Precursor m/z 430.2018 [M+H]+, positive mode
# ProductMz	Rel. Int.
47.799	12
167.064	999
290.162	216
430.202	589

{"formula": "C20H27N7O2S", "rdbe": "11", "groups": "thioether; piperidine; imidazole; pyrimidine", "smiles": "CC1CCN(c2nc3c(c(=O)[nH]c(=O)n3C)n2CCSc2nc(C)cc(C)n2)CC1", "instrument": "Orbitrap ID-X", "collision_energy": "NCE 20"}
